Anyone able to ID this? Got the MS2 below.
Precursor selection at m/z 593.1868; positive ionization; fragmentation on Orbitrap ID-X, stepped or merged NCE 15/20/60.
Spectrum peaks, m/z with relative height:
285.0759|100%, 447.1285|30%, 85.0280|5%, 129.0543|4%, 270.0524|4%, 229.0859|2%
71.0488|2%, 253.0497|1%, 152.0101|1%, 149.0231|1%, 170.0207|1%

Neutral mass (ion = [M+H]+): 593.1868 - 1.0073 = 592.1795 Da.
Exam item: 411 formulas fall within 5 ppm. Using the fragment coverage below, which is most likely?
C31H35Cl2FO6 +0.1 ppm, 100%
C31H33N2O6PS -0.3 ppm, 100%
C30H35ClFO7P +0.4 ppm, 100%
C28H32O14 +0.5 ppm, 100%
Coverage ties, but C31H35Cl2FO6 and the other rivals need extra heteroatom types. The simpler C28H32O14 is right (+0.5 ppm; RDBE 13).
Fragment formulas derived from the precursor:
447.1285 C22H23O10+, loss of an anhydro-deoxyhexose (C6H10O4)
285.0759 C16H13O5+, loss of C12H20O9
270.0524 C15H10O5+, loss of C13H23O9
129.0543 C6H9O3+, loss of C22H24O11
85.0280 C4H5O2+, loss of C24H28O12
Compound: Oc1cc(OC2OC(COC3OC(C)C(O)C(O)C3O)C(O)C(O)C2O)cc2occ(-c3ccc(OC)cc3)c(=O)c12; Formula: C28H32O14
